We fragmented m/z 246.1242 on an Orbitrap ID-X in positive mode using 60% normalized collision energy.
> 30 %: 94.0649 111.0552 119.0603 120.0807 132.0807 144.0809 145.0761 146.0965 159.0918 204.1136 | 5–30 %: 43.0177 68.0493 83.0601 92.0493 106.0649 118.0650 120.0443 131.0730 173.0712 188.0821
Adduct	[M+H]+
Formula	C13H15N3O2
Smiles	CC(=O)Nc1ccc(C2=NNC(=O)CC2C)cc1
